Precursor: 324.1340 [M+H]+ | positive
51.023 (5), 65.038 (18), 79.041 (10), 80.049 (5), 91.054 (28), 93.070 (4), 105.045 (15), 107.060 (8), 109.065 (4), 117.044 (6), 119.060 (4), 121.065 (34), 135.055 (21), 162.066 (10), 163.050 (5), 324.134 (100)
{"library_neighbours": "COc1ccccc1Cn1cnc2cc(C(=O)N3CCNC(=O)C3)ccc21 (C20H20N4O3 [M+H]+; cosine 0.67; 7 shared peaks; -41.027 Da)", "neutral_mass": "323.1270", "formula": "C18H17N3O3", "precursor_ion": "C18H18N3O3+", "diagnostic_ions": "91.054 = benzyl/tropylium", "smiles": "COc1ccccc1CCC(=O)Nc1cc(-c2cccnc2)no1", "name": "3-(2-METHOXYPHENYL)-N-[3-(PYRIDIN-3-YL)-1,2-OXAZOL-5-YL]PROPANAMIDE", "instrument": "Orbitrap ID-X, MSn scans merged into one pseudo-MS2", "collision_energy": "merged NCE 20/40/45/60"}
